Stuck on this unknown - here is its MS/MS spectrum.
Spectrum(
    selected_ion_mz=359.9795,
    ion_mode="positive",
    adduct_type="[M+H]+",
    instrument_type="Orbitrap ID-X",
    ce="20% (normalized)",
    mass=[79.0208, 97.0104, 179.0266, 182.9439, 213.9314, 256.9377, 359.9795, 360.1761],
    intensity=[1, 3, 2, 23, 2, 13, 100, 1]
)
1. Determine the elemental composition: C15H10BrN3OS
2. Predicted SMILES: O=C(Nc1nc(-c2ccccc2)ns1)c1cccc(Br)c1
3. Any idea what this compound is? 3-bromo-N-(3-phenyl-1,2,4-thiadiazol-5-yl)benzamide
